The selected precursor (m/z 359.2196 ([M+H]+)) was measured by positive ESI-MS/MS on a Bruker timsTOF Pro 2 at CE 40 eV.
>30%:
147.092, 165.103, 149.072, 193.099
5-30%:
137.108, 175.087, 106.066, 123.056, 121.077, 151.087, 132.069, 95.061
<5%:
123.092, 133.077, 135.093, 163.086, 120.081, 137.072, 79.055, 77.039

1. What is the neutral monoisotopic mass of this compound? 358.2117
2. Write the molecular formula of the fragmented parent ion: C18H27N6O2+
3. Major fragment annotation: 193.099 C10H13N2O2+, 175.087 C10H11N2O+, 165.103 C9H13N2O+, 149.072 C8H9N2O+, 147.092 C9H11N2+, 137.108 C8H13N2+, 123.056 C6H7N2O+, 106.066 C7H8N+
4. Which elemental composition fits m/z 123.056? C6H7N2O+
5. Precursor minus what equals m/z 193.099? C8H14N4
6. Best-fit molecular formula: C18H26N6O2
7. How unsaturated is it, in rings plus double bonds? 9
8. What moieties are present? amide; piperidine; pyrazole
9. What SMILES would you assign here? Cn1cc(C(=O)N2CCCC(Cn3cncn3)C2)c(C2CCOCC2)n1
